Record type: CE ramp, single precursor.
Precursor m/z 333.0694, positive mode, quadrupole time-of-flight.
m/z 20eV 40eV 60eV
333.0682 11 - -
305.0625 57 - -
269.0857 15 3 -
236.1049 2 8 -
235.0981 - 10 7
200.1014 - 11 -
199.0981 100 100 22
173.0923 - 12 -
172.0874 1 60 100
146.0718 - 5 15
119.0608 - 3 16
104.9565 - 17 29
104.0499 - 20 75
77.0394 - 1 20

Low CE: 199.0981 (C11H11N4+) most intense. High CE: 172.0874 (C10H10N3+) most intense.
{"adduct": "[M+H]+", "formula": "C14H13ClN6S", "smiles": "Clc1snnc1CN1CCn2c(nnc2-c2ccccc2)C1", "name": "5-chloro-4-({3-phenyl-5H,6H,7H,8H-[1,2,4]triazolo[4,3-a]pyrazin-7-yl}methyl)-1,2,3-thiadiazole"}
